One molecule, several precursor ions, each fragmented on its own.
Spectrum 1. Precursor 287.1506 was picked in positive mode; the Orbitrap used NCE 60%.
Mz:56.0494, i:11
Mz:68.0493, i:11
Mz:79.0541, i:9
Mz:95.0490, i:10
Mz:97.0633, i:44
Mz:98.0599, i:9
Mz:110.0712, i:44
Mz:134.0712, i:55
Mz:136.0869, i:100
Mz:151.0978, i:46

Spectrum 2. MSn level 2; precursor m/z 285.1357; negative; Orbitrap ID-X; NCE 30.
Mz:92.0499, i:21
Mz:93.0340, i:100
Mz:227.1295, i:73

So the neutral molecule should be 286.1433 from 287.1506 as [M+H]+, 286.1430 from 285.1357 as [M-H]-.
Which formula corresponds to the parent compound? C15H18N4O2
Annotate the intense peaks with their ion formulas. from the [M+H]+ precursor, 151.0978 C7H11N4+; 136.0869 C7H10N3+; 134.0712 C7H8N3+; 110.0712 C5H8N3+; 97.0633 C4H7N3+
Enter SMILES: C1Cc2nc(C)nn2CC1NC(=O)COc1ccccc1
